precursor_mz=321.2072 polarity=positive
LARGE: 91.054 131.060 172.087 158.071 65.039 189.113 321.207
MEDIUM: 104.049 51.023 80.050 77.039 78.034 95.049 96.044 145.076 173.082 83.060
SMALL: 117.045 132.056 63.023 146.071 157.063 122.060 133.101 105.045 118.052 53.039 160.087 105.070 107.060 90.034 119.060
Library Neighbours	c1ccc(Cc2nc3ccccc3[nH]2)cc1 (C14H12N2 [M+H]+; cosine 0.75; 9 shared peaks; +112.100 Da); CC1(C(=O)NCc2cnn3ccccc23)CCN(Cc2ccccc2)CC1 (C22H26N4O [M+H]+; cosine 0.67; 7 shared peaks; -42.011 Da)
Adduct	[M+H]+
Formula	C20H24N4
Precursor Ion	C20H25N4+
Fragments	189.113 C10H13N4+; 172.087 C10H10N3+; 158.071 C9H8N3+; 91.054 C7H7+; 65.039 C5H5+
Smiles	Cc1nccn1-c1ncccc1CNC(c1ccccc1)C(C)C
Instrument	Orbitrap ID-X, MSn scans merged into one pseudo-MS2
Collision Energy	NCE 20/40/45/60 merged
